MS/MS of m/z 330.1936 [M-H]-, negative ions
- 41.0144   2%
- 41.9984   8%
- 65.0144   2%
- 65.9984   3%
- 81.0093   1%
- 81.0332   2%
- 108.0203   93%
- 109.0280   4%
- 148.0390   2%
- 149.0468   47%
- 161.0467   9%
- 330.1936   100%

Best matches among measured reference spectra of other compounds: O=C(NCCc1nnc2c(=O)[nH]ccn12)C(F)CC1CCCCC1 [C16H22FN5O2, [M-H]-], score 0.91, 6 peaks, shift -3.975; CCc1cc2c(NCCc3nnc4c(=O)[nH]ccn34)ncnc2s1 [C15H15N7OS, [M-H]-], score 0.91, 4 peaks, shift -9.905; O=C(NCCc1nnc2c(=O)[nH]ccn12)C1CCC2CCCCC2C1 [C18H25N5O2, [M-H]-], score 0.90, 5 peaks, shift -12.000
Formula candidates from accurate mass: C17H25N5O2 (+0.2 ppm), C9H27ClFN9O (-0.7 ppm), C12H28F3N5S (-2.6 ppm); 10 CHNOPSFCl formulas within 5 ppm
Which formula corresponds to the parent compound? C17H25N5O2
Annotated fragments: 161.0467 C7H5N4O-; 149.0468 C6H5N4O-; 41.9984 CNO-
Diagnostic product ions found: 41.9984 = cyanate
Canonical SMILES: CC(C)C1CCC(C(=O)NCCc2nnc3c(=O)[nH]ccn23)CC1
Instrument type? Orbitrap ID-X, MSn scans merged into one pseudo-MS2
Energy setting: NCE 20/40/45/60 merged
